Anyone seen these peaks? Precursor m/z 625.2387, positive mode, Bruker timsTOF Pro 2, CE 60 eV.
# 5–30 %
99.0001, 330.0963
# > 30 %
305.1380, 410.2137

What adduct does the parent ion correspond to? [2M+Na]+
Molecular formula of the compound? C16H19N3OS
Give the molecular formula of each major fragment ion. 99.0001 C3H3N2S+
Compound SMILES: Cc1ncc(C(=O)N2CCC(Cc3ccccn3)CC2)s1
